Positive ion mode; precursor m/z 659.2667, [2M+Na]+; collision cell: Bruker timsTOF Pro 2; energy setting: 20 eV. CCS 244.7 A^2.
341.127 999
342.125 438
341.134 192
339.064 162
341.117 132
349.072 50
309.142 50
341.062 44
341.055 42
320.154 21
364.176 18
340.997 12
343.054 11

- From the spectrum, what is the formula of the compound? C17H19FN2O3
